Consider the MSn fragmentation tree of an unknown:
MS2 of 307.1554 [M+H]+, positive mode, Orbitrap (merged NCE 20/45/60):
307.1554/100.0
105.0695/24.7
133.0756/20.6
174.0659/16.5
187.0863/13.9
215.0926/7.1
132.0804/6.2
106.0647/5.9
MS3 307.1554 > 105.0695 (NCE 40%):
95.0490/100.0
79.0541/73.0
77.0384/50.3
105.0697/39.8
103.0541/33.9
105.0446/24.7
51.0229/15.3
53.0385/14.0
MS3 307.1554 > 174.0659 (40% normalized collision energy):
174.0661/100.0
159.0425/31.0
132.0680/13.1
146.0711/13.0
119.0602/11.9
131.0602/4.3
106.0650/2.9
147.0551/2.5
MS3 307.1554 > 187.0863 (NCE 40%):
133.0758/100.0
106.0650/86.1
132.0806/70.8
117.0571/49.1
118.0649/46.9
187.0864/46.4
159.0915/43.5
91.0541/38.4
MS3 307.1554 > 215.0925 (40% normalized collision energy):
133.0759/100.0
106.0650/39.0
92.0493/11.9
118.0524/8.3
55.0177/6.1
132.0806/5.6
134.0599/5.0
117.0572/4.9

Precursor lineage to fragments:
C18H19N4O+ -(C10H10N4O)-> C8H9+
C18H19N4O+ -(C7H8)-> C11H11N4O+
Formula: C18H18N4O
Smiles: c1(=O)nc(N(C)c2ccccc2)[nH]nc1Cc1ccc(C)cc1
